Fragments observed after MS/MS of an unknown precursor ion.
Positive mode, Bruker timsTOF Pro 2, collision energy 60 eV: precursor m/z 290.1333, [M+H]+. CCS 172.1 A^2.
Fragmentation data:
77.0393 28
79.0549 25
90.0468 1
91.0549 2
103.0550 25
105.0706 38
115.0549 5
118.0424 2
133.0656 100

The [M+H]+ assignment implies a neutral mass of 290.1333 - 1.0073 = 289.1260 Da.
Formula: C15H19N3OS, +3.9 ppm, RDBE 8 (one of 27 candidates at 10 ppm).
Subformula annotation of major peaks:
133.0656 C9H9O+, loss of C6H11N3S
115.0549 C9H7+, loss of C6H13N3OS
105.0706 C8H9+, loss of C7H11N3OS
103.0550 C8H7+, loss of C7H13N3OS
79.0549 C6H7+, loss of C9H13N3OS
77.0393 C6H5+, loss of C9H15N3OS; phenyl
Identified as N(Cc1ccc2c(c1)CCO2)c1nnc(CCCC)s1 (molecular formula C15H19N3OS).
